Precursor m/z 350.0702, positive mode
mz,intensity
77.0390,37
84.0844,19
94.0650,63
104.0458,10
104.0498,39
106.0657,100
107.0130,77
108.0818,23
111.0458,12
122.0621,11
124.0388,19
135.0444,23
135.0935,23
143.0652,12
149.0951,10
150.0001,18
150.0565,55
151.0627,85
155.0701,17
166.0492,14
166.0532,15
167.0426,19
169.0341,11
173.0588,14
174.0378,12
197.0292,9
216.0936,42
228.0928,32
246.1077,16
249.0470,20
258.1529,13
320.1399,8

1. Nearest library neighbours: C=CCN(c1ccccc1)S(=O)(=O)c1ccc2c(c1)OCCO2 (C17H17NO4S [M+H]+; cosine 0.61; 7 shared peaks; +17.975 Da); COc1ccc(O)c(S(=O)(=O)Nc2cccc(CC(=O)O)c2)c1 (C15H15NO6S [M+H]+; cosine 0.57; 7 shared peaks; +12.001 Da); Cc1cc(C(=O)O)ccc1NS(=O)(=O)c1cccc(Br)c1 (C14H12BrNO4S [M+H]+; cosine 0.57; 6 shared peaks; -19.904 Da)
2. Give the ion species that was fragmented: [M+H]+
3. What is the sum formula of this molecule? C16H15NO6S
4. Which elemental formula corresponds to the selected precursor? C16H16NO6S+
5. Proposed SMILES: O=C(O)Cc1cccc(NS(=O)(=O)c2cccc3c2OCCO3)c1
6. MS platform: Bruker timsTOF Pro 2
7. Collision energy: 40 eV
8. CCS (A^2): 183.1
